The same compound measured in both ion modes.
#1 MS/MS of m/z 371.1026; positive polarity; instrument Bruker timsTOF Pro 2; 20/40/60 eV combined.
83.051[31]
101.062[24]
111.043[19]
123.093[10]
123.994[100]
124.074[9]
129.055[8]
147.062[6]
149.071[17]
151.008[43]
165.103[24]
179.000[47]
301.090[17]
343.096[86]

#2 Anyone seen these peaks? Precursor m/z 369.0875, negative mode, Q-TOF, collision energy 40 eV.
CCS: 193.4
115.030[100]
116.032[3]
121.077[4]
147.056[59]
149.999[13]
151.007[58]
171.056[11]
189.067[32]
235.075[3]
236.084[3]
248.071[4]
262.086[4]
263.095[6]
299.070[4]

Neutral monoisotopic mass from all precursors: 370.0953 from 371.1026 as [M+H]+, 370.0948 from 369.0875 as [M-H]-.
1. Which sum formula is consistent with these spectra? C17H15ClN6O2
2. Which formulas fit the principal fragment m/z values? from the [M+H]+ precursor, 165.103 C9H13N2O+; 149.071 C8H9N2O+; 123.994 C6H3ClN+; 123.093 C7H11N2+
3. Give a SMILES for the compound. Clc1cc(-n2cnnn2)ccc1C(=O)Nc1ccc(C)c(NC(C)=O)c1
